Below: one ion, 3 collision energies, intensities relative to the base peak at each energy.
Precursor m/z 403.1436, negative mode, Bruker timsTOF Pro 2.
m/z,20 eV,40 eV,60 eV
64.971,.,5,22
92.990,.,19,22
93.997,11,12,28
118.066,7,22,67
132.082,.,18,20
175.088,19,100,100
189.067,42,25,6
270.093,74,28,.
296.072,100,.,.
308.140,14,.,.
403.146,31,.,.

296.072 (C12H14N3O4S-) is most intense at low collision energy but is overtaken by 175.088 (C10H11N2O-) at high collision energy.
Adduct: [M-H]-
Formula: C19H24N4O4S
Smiles: CNS(=O)(=O)Cc1ccc(CNC(=O)CNC(=O)NCc2ccccc2)cc1
